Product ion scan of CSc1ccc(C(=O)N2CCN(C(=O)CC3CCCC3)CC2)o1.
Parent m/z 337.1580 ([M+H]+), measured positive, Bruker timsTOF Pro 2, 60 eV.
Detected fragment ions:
68.980,0.043 = C3HS+; 69.988,0.042 = C3H2S+; 83.086,0.068 = C6H11+; 85.011,1.000 = C4H5S+; 87.007,0.058; 113.006,0.045 = C5H5OS+; 141.001,0.235 = C6H5O2S+
CCS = 187.3
